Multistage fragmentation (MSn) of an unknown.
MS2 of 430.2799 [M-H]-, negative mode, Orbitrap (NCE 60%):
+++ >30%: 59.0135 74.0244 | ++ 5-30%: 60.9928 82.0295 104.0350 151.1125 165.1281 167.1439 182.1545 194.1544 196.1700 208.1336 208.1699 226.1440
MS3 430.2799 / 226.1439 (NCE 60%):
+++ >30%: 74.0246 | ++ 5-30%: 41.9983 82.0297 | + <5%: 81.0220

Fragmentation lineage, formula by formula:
C22H40NO7-, minus C10H20O4 gives C12H20NO3-
Q: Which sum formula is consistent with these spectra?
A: C22H41NO7
Q: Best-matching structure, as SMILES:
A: C(C(=O)OC(CCCCC(C)C)CC(=O)NC(CO)C(=O)O)C(O)CCC(C)CC
